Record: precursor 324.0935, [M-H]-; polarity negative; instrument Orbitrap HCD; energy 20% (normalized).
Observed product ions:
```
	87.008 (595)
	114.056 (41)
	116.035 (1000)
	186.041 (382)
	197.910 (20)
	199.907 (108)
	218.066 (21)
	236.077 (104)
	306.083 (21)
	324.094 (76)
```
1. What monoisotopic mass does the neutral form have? 325.1009
2. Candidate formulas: C11H19NO10 (-0.4 ppm), C17H21Cl2NO (+2.3 ppm), C10H14F3N5O4 (+3.0 ppm), C12H23NO5S2 (-3.0 ppm); 30 CHNOPSFCl formulas within 5 ppm
3. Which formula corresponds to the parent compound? C11H19NO10
4. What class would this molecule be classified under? Organic oxygen compounds > Organooxygen compounds > Carbohydrates and carbohydrate conjugates
5. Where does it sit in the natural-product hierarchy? Carbohydrates; Aminosugars and aminoglycosides; Aminosugars
6. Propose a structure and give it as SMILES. O=C(CO)NC1C(O)CC(O)(C(=O)O)OC1C(O)C(O)CO
7. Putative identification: 3,5-Dideoxy-5-((Hydroxyacetyl)amino)-D-glycero-D-galacto-2-nonulosonic Acid
8. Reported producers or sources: Homo sapiens
